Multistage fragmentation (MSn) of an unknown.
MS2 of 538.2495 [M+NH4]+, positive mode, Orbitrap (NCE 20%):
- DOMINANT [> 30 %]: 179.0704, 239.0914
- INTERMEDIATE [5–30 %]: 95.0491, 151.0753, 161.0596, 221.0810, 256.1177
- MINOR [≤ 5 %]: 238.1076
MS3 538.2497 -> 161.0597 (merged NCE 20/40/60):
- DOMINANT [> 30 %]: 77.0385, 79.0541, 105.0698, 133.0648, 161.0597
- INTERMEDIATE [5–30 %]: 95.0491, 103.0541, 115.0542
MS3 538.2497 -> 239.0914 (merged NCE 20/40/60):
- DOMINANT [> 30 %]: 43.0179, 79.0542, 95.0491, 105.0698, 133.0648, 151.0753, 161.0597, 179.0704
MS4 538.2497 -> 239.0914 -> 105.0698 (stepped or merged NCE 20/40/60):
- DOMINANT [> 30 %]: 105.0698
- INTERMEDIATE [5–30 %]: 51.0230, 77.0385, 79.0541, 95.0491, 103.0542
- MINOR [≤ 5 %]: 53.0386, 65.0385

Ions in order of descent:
C23H40NO13+ -(C13H31NO11)-> C10H9O2+
C23H40NO13+ -(C11H25NO8)-> C12H15O5+ -(C4H6O5)-> C8H9+
Formula: C23H36O13
Smiles: CC(=O)OCC1(O)C(O)CC2C(COC3OC(CO)C(O)C(O)C3O)=COC(OC(=O)CC(C)C)C21
Reported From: Viburnum suspensum
